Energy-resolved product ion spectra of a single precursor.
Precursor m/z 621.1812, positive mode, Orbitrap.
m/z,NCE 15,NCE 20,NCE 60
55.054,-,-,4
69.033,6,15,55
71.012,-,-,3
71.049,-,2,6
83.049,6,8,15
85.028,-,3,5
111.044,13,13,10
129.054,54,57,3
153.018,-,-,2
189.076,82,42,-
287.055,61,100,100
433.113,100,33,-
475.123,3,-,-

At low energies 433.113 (C21H21O10+) dominates the spectrum; 287.055 (C15H11O6+) does so at high energies.
adduct: [M+H]+
fragments: 433.113 C21H21O10+; 287.055 C15H11O6+; 189.076 C8H13O5+; 129.054 C6H9O3+; 111.044 C6H7O2+; 83.049 C5H7O+; 69.033 C4H5O+
formula: C29H32O15
np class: Shikimates and Phenylpropanoids; Flavonoids; Flavonols
smiles: CC(=O)OC1C(C)OC(Oc2c(-c3ccc(O)cc3)oc3cc(OC4OC(C)C(O)C(O)C4O)cc(O)c3c2=O)C(O)C1O
